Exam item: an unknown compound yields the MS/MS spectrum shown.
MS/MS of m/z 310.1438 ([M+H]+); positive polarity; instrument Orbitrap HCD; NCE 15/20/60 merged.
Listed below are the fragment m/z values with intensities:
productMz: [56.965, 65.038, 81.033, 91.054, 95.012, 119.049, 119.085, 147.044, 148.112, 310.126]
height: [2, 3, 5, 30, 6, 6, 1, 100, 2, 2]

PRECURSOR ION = C19H20NO3+
DIAGNOSTIC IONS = 91.054 = benzyl/tropylium
FORMULA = C19H19NO3
RDBE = 11
GROUPS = amide; benzene ring; furan
SMILES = CCC(C(=O)NCc1ccc(-c2ccoc2)o1)c1ccccc1
